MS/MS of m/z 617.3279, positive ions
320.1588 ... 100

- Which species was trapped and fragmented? [2M+Na]+
- what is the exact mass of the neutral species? 297.1689
- Proposed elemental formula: C14H23N3O4
- Instrument: Bruker timsTOF Pro 2
- Collision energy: 60 eV
- CCS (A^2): 243.1
